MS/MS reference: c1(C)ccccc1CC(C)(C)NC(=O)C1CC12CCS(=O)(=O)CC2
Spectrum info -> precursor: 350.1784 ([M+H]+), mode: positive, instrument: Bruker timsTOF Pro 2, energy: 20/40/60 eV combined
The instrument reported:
[204.070, 100%] "C8H14NO3S+"
[105.071, 68%] "C8H9+"
[93.071, 68%] "C7H9+"
[187.043, 56%] "C8H11O3S+"
[159.048, 31%] "C7H11O2S+"
[91.055, 25%] "C7H7+"
[147.118, 25%] "C11H15+"
[350.180, 22%] "C19H28NO3S+"
[77.040, 20%] "C6H5+"
[119.086, 4%]
[79.055, 3%] "C6H7+"
[103.055, 2%] "C8H7+"
CCS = 180.5
